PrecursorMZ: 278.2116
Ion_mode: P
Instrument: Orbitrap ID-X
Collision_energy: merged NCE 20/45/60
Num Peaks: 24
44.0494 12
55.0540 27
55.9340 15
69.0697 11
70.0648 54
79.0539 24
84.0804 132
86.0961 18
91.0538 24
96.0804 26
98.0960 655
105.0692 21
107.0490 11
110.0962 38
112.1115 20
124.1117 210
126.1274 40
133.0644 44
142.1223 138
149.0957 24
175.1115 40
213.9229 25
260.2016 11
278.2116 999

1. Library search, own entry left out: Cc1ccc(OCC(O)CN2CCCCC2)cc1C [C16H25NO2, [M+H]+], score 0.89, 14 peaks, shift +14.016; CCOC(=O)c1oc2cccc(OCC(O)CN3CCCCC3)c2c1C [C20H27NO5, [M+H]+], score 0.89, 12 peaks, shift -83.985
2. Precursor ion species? [M+H]+
3. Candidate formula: C17H27NO2
4. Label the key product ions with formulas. 142.1223 C8H16NO+, 124.1117 C8H14N+, 98.0960 C6H12N+, 84.0804 C5H10N+, 70.0648 C4H8N+
5. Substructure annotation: alcohol, tertiary amine, benzene ring, piperidine
6. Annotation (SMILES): CCCc1ccc(OCC(O)CN2CCCCC2)cc1
